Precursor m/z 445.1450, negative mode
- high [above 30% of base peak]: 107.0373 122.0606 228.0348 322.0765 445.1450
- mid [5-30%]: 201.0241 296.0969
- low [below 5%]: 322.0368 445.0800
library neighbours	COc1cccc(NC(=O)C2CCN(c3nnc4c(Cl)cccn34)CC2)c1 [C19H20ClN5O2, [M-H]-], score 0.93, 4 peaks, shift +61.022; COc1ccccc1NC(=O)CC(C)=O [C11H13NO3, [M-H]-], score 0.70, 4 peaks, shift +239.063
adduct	[M-H]-
neutral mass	446.1525
candidate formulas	C23H22N6O2S (-0.5 ppm), C19H33ClF2O3S2 (-1.1 ppm), C16H24F5N4O3P (+3.7 ppm); 128 CHNOPSFCl formulas within 5 ppm
formula	C23H22N6O2S
fragments	322.0765 C16H12N5OS-, 296.0969 C15H14N5S-, 228.0348 C10H6N5S-, 122.0606 C7H8NO-
rdbe	16
smiles	COc1cccc(NC(=O)C2CCN(c3nc4ccc(-c5cncnc5)nc4s3)CC2)c1
name	N-(3-METHOXYPHENYL)-1-[5-(PYRIMIDIN-5-YL)-[1,3]THIAZOLO[5,4-B]PYRIDIN-2-YL]PIPERIDINE-4-CARBOXAMIDE
instrument	Orbitrap ID-X
collision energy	NCE 20/30/60 merged
